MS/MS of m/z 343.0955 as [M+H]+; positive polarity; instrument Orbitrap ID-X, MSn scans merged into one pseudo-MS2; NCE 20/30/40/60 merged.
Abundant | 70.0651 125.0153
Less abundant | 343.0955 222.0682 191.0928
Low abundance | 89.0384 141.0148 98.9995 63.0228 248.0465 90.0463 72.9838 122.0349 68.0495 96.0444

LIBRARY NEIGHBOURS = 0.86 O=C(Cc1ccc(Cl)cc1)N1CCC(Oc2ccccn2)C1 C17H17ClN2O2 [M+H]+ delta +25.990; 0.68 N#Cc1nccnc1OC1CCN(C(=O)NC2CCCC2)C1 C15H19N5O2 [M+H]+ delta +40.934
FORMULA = C17H15ClN4O2
PRECURSOR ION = C17H16ClN4O2+
DIAGNOSTIC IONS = 125.0153 = chlorobenzyl; 70.0651 = pyrrolinium (proline/pyrrolidine immonium)
GROUPS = amide; nitrile; benzene ring; pyrrolidine; aryl chloride
SMILES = N#Cc1nccnc1OC1CCN(C(=O)Cc2ccc(Cl)cc2)C1
